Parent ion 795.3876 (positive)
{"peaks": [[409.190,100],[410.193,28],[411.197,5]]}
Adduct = [2M+Na]+
Formula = C25H26N2O2
Instrument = Bruker timsTOF Pro 2
Collision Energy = 20 eV
Ccs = 288.5
